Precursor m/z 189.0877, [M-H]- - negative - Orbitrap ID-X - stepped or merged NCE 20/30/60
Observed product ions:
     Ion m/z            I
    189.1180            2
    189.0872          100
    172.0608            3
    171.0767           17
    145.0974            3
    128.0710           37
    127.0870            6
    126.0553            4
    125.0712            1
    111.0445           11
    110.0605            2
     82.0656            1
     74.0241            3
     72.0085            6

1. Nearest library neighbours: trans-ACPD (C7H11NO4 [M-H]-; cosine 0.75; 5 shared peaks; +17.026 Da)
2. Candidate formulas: C7H14N2O4 (-2.0 ppm)
3. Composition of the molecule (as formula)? C7H14N2O4
4. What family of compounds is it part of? Organic acids and derivatives > Carboxylic acids and derivatives
5. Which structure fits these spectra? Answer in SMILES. NC(CCCC(N)C(=O)O)C(=O)O
6. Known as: 2,6-Diaminopimelic acid
7. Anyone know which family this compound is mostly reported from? Streptomycetaceae
